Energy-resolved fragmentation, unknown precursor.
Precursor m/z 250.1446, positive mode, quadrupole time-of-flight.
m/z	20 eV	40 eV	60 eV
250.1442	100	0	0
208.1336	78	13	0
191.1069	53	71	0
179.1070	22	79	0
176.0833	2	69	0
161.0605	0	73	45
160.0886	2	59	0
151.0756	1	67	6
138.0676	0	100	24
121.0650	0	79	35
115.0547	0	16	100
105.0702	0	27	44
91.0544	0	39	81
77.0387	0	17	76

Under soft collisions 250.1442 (C14H20NO3+) leads; under hard collisions 115.0547 (C9H7+) leads.
{"adduct": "[M+H]+", "fragments": "208.1336 C12H18NO2+, 191.1069 C12H15O2+, 179.1070 C11H15O2+, 176.0833 C11H12O2+, 161.0605 C10H9O2+, 160.0886 C11H12O+, 151.0756 C9H11O2+, 138.0676 C8H10O2+", "formula": "C14H19NO3", "name": "1-[3-(3,5-dimethoxyphenyl)pyrrolidin-1-yl]ethan-1-one", "smiles": "COc1cc(OC)cc(C2CCN(C(C)=O)C2)c1"}
